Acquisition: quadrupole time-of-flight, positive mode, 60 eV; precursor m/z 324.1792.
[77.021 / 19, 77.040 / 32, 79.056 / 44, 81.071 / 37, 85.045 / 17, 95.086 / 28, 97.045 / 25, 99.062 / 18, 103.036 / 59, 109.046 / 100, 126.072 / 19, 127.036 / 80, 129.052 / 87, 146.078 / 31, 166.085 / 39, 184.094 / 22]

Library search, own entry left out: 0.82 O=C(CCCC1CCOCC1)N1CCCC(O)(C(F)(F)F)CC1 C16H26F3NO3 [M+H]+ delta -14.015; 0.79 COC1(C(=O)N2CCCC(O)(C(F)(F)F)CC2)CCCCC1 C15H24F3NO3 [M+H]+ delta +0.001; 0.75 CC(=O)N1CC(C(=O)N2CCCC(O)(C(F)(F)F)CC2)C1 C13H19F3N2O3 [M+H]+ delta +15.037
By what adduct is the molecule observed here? [M+H]+
Deduce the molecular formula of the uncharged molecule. C15H24F3NO3
Label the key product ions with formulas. 129.052 C4H8F3O+, 127.036 C4H6F3O+, 109.046 C4H7F2O+
Which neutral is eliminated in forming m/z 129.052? C11H17NO2
Write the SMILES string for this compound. O=C(CC1CCCCC1O)N1CCCC(O)(C(F)(F)F)CC1
Proper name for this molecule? 1-[4-hydroxy-4-(trifluoromethyl)azepan-1-yl]-2-[(1R,2S)-2-hydroxycyclohexyl]ethan-1-one
